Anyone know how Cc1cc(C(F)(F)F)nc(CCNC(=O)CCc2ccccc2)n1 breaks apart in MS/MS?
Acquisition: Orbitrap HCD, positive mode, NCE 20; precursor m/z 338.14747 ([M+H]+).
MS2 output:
[105.06976, 6%] (C8H9+),[133.06467, 3%] (C9H9O+),[150.09123, 19%] (C9H12NO+),[177.06362, 3%] (C7H8F3N2+),
[189.06334, 100%] (C8H8F3N2+),[206.09000, 30%] (C8H11F3N3+),[338.14724, 37%] (C17H19F3N3O+)
